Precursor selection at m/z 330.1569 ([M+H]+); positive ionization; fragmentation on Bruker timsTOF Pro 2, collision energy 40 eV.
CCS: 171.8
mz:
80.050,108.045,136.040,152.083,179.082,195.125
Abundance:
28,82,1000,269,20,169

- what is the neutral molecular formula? C16H19N5O3
- Proposed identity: 3-[4-(4-methoxypyrimidin-2-yl)piperazine-1-carbonyl]-6-methyl-1,2-dihydropyridin-2-one
- Tentative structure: COc1ccnc(N2CCN(C(=O)c3ccc(C)[nH]c3=O)CC2)n1
